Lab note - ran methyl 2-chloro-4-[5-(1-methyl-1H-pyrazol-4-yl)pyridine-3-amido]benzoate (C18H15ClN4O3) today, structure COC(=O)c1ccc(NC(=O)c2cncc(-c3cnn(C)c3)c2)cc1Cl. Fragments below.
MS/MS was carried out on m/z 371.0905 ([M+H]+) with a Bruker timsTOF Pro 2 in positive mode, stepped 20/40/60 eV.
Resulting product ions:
Ion m/z	Abundance (%)	Annotation
90.0347	4	C6H4N+
104.0503	8	C7H6N+
118.0529	4
131.0609	22
143.0485	4
154.9904	8	C7H4ClO2+
158.0722	100
160.0864	8	C9H10N3+
186.0671	72
339.0639	21	C17H12ClN4O2+
371.0908	97	C18H16ClN4O3+
Collision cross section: 187.3
